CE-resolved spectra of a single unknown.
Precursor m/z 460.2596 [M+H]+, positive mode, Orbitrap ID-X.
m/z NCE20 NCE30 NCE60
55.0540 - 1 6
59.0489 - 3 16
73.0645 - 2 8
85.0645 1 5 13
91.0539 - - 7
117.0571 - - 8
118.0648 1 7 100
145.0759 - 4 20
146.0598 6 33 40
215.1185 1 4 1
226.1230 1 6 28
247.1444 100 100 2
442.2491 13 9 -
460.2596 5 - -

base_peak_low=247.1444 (C14H19N2O2+); base_peak_high=118.0648 (C8H8N+)
Annotate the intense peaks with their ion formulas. 442.2491 C28H32N3O2+; 247.1444 C14H19N2O2+; 226.1230 C15H16NO+; 146.0598 C9H8NO+; 145.0759 C9H9N2+; 118.0648 C8H8N+; 85.0645 C5H9O+; 59.0489 C3H7O+
Suggest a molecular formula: C28H33N3O3
Canonical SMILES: COCc1ccc(-c2ccc(N(CC(N)C(C)OC)C(=O)C3CC3c3ccccn3)cc2)cc1
